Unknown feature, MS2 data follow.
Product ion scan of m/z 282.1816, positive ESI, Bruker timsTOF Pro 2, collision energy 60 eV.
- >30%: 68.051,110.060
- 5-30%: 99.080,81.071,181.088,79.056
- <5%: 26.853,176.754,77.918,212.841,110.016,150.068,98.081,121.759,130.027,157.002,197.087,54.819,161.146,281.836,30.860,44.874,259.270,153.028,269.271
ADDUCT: [M+H]+
NEUTRAL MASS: 281.1739
FORMULA: C14H23N3O3
SMILES: N(C(=O)N(C)Cc1c(C)noc1C)C(C)C1CCCO1
